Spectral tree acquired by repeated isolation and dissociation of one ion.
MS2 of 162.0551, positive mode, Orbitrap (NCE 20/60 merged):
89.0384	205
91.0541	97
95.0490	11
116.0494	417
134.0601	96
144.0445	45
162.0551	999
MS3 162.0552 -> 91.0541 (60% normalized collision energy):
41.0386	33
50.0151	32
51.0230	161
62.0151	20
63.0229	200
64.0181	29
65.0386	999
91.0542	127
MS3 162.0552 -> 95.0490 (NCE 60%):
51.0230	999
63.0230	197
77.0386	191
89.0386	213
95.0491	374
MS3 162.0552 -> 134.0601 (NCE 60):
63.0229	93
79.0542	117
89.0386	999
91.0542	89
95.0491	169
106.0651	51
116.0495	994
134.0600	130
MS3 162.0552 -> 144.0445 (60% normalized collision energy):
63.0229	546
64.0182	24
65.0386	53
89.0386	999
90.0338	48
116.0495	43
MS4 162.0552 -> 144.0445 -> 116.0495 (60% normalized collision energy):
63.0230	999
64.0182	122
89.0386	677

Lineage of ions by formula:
C9H8NO2+ -(CO)-> C8H8NO+
C9H8NO2+ -(H2O)-> C9H6NO+ -(CO)-> C8H6N+
Adduct	[M+H]+
Formula	C9H7NO2
Name	1,5-isoquinolinediol
Smiles	O=c1[nH]ccc2c(O)cccc12
